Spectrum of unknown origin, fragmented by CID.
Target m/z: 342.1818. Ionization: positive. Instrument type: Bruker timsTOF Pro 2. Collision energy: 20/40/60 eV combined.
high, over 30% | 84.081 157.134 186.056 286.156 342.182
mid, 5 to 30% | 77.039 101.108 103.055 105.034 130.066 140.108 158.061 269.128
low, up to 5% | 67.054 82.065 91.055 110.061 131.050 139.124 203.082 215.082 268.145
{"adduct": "[M+H]+", "neutral_mass": "341.1739", "precursor_ion": "C19H24N3O3+", "fragments": "286.156 C16H20N3O2+; 186.056 C11H8NO2+; 157.134 C8H17N2O+; 105.034 C7H5O+; 84.081 C5H10N+", "diagnostic_ions": "84.081 = tetrahydropyridinium (piperidine type), 77.039 = phenyl", "formula": "C19H23N3O3", "rdbe": "10", "groups": "amide; benzene ring; piperidine", "smiles": "O=C(CC)NC1CCCN(C(=O)Cc2cc(-c3ccccc3)on2)C1"}
